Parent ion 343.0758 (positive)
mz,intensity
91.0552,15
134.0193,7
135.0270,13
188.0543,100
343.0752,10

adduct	[M+H]+
neutral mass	342.0674
formula	C17H14N2O4S
fragments	188.0543 C11H10NS+
smiles	CC(NC(=O)c1cc(C(=O)O)co1)c1nc(-c2ccccc2)cs1
instrument	Bruker timsTOF Pro 2
collision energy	stepped 20/40/60 eV
ccs	181.8
